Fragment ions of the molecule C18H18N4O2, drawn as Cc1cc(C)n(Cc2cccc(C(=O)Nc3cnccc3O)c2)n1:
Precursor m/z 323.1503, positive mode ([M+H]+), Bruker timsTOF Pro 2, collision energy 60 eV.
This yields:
- +++ (above 30% of base peak): 89.0396; 90.0471; 109.0769
- ++ (5-30%): 115.0554; 118.0419; 137.0351; 143.0734; 144.0814; 167.0737; 169.0777; 170.0842; 183.0920; 184.0992; 185.1075; 210.0792
CCS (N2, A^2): 174.5
